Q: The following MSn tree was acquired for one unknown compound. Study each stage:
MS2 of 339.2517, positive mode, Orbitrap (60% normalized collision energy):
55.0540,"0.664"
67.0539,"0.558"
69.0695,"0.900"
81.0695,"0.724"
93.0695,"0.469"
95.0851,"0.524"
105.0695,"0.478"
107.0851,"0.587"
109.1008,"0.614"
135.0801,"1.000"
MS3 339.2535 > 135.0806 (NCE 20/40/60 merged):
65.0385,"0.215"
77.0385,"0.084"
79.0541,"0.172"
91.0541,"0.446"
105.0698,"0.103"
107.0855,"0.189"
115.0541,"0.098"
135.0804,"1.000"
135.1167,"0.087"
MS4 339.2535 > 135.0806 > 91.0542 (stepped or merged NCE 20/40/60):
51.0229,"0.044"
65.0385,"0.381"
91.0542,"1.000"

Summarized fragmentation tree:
C20H35O4+ -(C11H24O3)-> C9H11O+ -(C2H4O)-> C7H7+
Q: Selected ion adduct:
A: [M+H]+
Q: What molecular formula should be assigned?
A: C20H34O4
Q: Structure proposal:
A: CC1=CC(=O)C2C(C)(C)CCCC2(C)C1CCC(C)(O)C(O)CO
